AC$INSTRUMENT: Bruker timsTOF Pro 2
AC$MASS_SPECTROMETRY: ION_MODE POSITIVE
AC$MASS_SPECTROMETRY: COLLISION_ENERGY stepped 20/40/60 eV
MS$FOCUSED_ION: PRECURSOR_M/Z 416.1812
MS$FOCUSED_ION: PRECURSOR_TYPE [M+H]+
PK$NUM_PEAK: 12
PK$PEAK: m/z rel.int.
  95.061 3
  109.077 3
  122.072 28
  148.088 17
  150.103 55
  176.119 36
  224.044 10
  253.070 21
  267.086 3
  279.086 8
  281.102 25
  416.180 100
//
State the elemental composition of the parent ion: C20H21F3N7+. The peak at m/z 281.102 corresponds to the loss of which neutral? C7H9N3. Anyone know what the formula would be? C20H20F3N7. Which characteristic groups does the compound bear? aniline nitrogen; pyridine; pyrimidine; trifluoromethyl. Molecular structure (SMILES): Cc1ccc(N2CCCN(c3cc(C(F)(F)F)nc(-c4ccccn4)n3)CC2)nn1.
